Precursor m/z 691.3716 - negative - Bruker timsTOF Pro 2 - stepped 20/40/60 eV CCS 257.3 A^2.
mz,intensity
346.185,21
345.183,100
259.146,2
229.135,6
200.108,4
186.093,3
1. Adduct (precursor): [2M-H]-
2. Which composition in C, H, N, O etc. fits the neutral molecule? C19H26N2O4
3. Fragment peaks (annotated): 345.183 C19H25N2O4-, 229.135 C14H17N2O-, 200.108 C13H14NO-, 186.093 C12H12NO-
4. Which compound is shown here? 3-[4-(3,3-dimethyl-2,3-dihydro-1-benzofuran-7-carbonyl)piperazin-1-yl]butanoic acid
5. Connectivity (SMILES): CC(CC(=O)O)N1CCN(C(=O)c2cccc3c2OCC3(C)C)CC1
